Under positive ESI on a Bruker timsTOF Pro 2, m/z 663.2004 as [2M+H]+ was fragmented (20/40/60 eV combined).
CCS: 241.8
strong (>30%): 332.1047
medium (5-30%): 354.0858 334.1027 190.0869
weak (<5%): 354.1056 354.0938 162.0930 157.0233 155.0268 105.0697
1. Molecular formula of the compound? C18H18ClNO3
2. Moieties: imide, methoxy, benzene ring, aryl chloride
3. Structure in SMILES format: COc1cccc(CN2C(=O)C3C4C=CC(CC4)C3C2=O)c1Cl
